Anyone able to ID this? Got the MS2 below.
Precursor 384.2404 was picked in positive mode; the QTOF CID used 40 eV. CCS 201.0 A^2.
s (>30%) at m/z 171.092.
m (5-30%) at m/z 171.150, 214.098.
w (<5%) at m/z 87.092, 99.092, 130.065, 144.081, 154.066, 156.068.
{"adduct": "[M+H]+", "formula": "C21H29N5O2", "rdbe": "10", "groups": "tertiary amine; urea; benzene ring; piperazine; pyrazole", "smiles": "Cc1ccn(-c2ccccc2CNC(=O)N2CCN(C3CCOCC3)CC2)n1"}
